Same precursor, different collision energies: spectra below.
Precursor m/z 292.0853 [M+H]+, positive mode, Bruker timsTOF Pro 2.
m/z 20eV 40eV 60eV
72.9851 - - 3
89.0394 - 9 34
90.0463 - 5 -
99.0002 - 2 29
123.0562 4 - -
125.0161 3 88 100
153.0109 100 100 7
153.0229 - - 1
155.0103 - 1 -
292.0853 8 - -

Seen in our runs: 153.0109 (C8H6ClO+) tops the low-energy scan, 125.0161 (C7H6Cl+) tops the high-energy scan.
1. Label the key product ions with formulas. 153.0109 C8H6ClO+; 125.0161 C7H6Cl+; 89.0394 C7H5+
2. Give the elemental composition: C14H14ClN3O2
3. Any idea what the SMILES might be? Cc1cc(Cl)cc(C(=O)NCc2nnc(C3CC3)o2)c1
